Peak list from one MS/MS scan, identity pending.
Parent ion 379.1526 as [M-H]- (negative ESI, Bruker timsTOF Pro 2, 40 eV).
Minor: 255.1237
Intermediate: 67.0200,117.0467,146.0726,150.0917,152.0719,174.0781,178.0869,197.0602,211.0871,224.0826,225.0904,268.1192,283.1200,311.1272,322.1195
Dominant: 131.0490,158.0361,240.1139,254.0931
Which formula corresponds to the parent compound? C19H20N6O3
Which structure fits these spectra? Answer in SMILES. Cn1nnnc1-c1cccc(NC(=O)C2CCCCN2C(=O)c2ccco2)c1
